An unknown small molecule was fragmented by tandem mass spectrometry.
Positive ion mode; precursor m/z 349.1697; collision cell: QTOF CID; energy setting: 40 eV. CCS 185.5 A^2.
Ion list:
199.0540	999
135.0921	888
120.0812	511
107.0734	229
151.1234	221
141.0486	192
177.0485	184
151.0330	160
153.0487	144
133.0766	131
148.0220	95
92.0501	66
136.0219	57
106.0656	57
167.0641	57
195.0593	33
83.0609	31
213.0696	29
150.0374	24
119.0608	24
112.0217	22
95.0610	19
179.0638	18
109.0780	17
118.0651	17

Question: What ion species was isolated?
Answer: [M+H]+
Question: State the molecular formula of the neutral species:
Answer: C17H24N4O2S
Question: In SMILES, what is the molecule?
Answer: Cc1cccnc1CCNS(=O)(=O)c1cn(C)nc1C1CCCC1
